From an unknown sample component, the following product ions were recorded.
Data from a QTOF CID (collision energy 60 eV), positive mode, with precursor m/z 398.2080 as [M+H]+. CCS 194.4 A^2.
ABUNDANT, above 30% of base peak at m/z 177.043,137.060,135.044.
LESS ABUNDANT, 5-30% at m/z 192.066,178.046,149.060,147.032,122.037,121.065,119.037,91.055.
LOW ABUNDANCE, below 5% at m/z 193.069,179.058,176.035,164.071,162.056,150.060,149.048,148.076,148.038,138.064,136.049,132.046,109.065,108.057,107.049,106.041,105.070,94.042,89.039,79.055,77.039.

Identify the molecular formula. C22H27N3O4. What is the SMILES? C1(c2ccccc2)N(C(=O)NCc2ccc(OCC(N)=O)c(OC)c2)CC1(C)C.
